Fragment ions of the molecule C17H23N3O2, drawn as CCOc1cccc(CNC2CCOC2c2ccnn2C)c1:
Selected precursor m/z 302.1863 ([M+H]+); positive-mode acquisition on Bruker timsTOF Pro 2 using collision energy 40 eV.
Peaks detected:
229.134 (int. 0.121)
201.103 (int. 0.137)
200.094 (int. 0.106)
199.087 (int. 0.065)
185.072 (int. 0.026)
172.099 (int. 0.029)
171.093 (int. 0.032)
160.076 (int. 0.024)
135.081 (int. 1.000)
107.086 (int. 0.036)
107.050 (int. 0.629)
105.071 (int. 0.045)
95.061 (int. 0.065)
91.055 (int. 0.276)
79.055 (int. 0.154)
77.039 (int. 0.119)
